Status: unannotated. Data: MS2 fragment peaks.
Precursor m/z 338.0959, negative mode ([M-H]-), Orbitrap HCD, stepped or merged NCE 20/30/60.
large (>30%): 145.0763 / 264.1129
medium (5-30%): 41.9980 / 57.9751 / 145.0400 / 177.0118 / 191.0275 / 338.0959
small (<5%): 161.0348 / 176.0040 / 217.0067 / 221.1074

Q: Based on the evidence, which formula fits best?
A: C18H17N3O2S
Q: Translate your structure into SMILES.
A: Cc1cccc(C)c1NC(=O)CSc1nc(=O)c2ccccc2[nH]1
